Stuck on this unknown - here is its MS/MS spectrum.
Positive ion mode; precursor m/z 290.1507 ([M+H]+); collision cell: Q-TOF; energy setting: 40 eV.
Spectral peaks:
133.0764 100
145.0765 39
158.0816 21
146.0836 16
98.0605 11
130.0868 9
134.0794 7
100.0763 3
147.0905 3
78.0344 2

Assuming [M+H]+, subtracting the adduct gives 290.1507 - 1.0073 = 289.1434 Da for the neutral.
Note: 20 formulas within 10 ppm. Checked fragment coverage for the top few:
C15H19N3O3 +2.7 ppm, 97%
C13H16FN7 -5.9 ppm, 75%
C9H20N7O2P +6.3 ppm, 80%
C8H16FN9O2 +8.0 ppm, 89%
Formula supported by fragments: C15H19N3O3, +2.7 ppm, RDBE 8.
Product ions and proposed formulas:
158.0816 C7H12NO3+, loss of C8H8N2
145.0765 C9H9N2+, loss of C6H11NO3
133.0764 C8H9N2+, loss of C7H11NO3
130.0868 C6H12NO2+, loss of C9H8N2O
98.0605 C5H8NO+, loss of C10H12N2O2
Spectrum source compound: COC(=O)C1CN(Cc2c(C)nc3ccccn23)CCO1, C15H19N3O3.
